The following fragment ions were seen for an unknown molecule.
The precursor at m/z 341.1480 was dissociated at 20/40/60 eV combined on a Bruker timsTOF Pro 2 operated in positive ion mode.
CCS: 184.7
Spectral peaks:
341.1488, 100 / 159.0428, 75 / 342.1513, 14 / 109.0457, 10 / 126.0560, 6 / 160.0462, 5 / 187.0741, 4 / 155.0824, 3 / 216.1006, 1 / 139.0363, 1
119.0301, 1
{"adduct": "[M+H]+", "formula": "C17H19F3N2O2", "smiles": "CC(CN1CC(c2cc(CO)on2)C1)c1ccc(C(F)(F)F)cc1", "name": "[3-(1-{2-[4-(trifluoromethyl)phenyl]propyl}azetidin-3-yl)-1,2-oxazol-5-yl]methanol"}
